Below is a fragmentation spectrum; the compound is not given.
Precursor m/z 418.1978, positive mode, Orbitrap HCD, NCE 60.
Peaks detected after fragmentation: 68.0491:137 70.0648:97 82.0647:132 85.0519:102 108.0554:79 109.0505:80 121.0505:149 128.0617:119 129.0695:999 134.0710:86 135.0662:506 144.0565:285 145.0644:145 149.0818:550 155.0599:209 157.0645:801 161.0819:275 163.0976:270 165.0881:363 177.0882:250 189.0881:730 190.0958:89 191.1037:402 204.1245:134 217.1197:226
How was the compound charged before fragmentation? [M+H]+. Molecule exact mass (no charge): 417.1913. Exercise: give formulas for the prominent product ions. 191.1037 C8H11N6+, 189.0881 C8H9N6+, 165.0881 C6H9N6+, 157.0645 C11H9O+, 129.0695 C10H9+. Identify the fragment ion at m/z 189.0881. C8H9N6+. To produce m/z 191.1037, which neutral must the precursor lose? C14H13NO2. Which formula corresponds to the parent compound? C22H23N7O2. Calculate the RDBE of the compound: 15. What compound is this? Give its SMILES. CCn1nnc2c(N3CCN(C(=O)COc4ccc5ccccc5c4)CC3)ncnc21.
